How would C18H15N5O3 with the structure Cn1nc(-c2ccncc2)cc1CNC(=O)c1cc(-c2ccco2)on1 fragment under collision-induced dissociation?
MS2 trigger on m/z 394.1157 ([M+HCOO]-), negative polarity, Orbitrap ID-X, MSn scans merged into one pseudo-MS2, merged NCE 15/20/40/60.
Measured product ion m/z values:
strong (>30%): 65.998 134.025
medium (5-30%): 41.003 49.008 67.019 90.035
weak (<5%): 44.998 64.019 92.014 348.110
